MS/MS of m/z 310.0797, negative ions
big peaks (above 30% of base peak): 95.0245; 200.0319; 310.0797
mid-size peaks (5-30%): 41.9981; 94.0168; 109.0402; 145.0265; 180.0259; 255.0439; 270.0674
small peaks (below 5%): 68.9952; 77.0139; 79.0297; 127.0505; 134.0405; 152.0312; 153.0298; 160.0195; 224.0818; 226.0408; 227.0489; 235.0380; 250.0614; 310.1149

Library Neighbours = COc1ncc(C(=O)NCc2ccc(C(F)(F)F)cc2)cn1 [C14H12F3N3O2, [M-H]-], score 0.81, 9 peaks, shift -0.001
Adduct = [M-H]-
Candidate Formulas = C14H18ClN3OS (+3.4 ppm), C14H12F3N3O2 (-3.8 ppm), C12H11F6N3 (+4.0 ppm), C10H18ClN3O6 (-4.6 ppm), C13H20Cl2FNO2 (+4.7 ppm); 26 CHNOPSFCl formulas within 5 ppm
Formula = C14H12F3N3O2
Diagnostic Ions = 41.9981 = cyanate
Rdbe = 9
Name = 2-METHOXY-N-{[2-(TRIFLUOROMETHYL)PHENYL]METHYL}PYRIMIDINE-5-CARBOXAMIDE
Smiles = COc1ncc(C(=O)NCc2ccccc2C(F)(F)F)cn1
Instrument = Orbitrap ID-X
Collision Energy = NCE 20/30/60 merged
